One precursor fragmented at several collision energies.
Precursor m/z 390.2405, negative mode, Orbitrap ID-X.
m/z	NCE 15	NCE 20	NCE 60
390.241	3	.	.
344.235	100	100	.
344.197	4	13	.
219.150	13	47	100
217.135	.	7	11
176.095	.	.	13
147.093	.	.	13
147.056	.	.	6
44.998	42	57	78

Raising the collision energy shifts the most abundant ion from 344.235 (C20H30N3O2-) to 219.150 (C13H19N2O-).
ADDUCT: [M+HCOO]-
FRAGMENTS: 344.235 C20H30N3O2-; 219.150 C13H19N2O-; 217.135 C13H17N2O-; 176.095 C10H12N2O-; 147.093 C9H11N2-
FORMULA: C20H31N3O2
SMILES: CCCN(CCC)C(=O)c1ccc(NC(=O)NC2CCCCC2)cc1
